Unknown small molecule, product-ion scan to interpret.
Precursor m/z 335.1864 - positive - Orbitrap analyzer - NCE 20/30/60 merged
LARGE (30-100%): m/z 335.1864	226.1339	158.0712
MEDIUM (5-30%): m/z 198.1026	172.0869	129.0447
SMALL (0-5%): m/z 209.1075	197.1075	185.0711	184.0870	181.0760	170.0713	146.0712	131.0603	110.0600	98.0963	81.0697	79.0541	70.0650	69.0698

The [M+H]+ assignment implies a neutral mass of 335.1864 - 1.0073 = 334.1791 Da.
Of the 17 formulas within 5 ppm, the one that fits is C20H22N4O (-0.7 ppm, RDBE 12).
Fragment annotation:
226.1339 C14H16N3+, loss of C6H7NO
198.1026 C12H12N3+, loss of C8H11NO
172.0869 C10H10N3+, loss of C10H13NO
158.0712 C9H8N3+, loss of C11H15NO
129.0447 C8H5N2+, loss of C12H18N2O
Substructure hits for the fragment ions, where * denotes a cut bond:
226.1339 *CC1CCN(c2ncnc3ccccc23)CC1
198.1026 *CCN(CC*)c1ncnc2ccccc12
129.0447 *c1ncnc2ccccc12
Conclusion: 4-(4-{[(3-methylpyridin-2-yl)oxy]methyl}piperidin-1-yl)quinazoline, C20H22N4O, Cc1cccnc1OCC1CCN(c2ncnc3ccccc23)CC1.
